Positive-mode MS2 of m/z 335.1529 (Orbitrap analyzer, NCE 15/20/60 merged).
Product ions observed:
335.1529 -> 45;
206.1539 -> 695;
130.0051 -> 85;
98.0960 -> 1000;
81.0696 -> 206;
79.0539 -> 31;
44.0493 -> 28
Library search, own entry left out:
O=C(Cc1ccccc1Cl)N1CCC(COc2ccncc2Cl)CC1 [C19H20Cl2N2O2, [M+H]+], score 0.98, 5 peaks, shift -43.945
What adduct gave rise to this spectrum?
[M+H]+
Formulas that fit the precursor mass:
C11H23ClN8S (+0.4 ppm), C9H25ClFN6O2P (+2.1 ppm), C18H23ClN2O2 (+2.4 ppm), C16H28ClO3P (-2.5 ppm); 27 CHNOPSFCl formulas within 5 ppm
Molecular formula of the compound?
C18H23ClN2O2
Proposed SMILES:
O=C(C1CC=CCC1)N1CCC(COc2ccncc2Cl)CC1
